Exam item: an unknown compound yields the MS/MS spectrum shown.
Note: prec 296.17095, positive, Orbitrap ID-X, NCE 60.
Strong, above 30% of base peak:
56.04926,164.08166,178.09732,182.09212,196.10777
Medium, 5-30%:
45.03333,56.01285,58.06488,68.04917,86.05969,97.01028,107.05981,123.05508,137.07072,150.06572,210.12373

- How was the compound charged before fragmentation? [M+H]+
- Which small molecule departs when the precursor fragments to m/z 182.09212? C5H10N2O
- Molecular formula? C13H21N5O3
- What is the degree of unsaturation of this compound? 6
- SMILES: COCc1nc(OC)cc(N2CCCN(C(N)=O)CC2)n1
